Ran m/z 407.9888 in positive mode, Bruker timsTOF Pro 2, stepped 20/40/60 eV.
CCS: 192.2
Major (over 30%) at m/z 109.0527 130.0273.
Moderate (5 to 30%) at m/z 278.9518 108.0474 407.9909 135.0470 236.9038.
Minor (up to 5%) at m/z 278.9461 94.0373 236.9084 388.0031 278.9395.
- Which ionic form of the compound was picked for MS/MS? [M+Na]+
- Empirical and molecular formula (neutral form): C15H16BrNO4S
- Give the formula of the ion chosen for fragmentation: C15H16BrNNaO4S+
- functional_groups: phenol, aniline nitrogen, sulfonamide, benzene ring, aryl bromide
- What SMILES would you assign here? CCCOc1cc(S(=O)(=O)Nc2ccccc2O)ccc1Br
